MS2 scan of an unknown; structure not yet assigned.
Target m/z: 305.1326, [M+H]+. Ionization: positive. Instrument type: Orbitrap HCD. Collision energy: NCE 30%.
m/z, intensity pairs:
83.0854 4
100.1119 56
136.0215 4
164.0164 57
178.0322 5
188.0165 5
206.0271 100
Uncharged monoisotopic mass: 304.1245. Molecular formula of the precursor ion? C16H21N2O2S+. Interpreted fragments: 206.0271 C10H8NO2S+; 164.0164 C8H6NOS+; 100.1119 C6H14N+. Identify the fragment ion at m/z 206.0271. C10H8NO2S+. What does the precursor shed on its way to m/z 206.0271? C6H13N. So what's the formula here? C16H20N2O2S. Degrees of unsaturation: 8. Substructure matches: amide; lactam; thioether; benzene ring. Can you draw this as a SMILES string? C1CCCCC1NC(=O)CC1Sc2ccccc2NC1=O.
